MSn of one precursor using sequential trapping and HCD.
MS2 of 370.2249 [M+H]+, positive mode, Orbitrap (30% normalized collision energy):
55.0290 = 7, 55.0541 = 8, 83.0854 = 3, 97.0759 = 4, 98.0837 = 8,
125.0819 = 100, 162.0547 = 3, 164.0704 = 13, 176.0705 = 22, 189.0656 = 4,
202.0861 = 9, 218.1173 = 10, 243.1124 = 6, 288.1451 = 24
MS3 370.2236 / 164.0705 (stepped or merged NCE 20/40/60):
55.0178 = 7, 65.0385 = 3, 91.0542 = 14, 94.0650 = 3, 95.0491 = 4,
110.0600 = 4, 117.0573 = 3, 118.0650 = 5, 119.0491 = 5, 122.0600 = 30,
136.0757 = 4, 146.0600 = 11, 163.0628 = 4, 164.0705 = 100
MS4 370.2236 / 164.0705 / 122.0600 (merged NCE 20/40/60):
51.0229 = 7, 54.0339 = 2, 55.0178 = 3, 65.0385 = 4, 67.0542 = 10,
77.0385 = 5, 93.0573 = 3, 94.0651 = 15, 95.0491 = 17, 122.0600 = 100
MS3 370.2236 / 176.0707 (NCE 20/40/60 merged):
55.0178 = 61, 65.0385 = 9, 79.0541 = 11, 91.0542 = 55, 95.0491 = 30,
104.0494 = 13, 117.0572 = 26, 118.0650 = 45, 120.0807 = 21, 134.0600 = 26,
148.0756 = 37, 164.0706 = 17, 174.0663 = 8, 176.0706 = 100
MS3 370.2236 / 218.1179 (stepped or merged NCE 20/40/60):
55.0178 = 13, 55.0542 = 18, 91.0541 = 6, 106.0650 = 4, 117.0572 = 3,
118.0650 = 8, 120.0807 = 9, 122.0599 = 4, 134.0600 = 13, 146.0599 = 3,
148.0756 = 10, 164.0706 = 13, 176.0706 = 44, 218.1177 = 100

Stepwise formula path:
C20H28N5O2+, minus C11H18N4 gives C9H10NO2+, minus C2H2O gives C7H8NO+
C20H28N5O2+, minus C10H18N4 gives C10H10NO2+
C20H28N5O2+, minus C7H12N4 gives C13H16NO2+
Q: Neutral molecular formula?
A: C20H27N5O2
Q: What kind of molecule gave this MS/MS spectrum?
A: Quinolines and derivatives / Quinolones and derivatives
Q: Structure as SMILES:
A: O=C1CCc2cc(OCCCCc3nnnn3C3CCCCC3)ccc2N1
Q: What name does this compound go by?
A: cilostazol
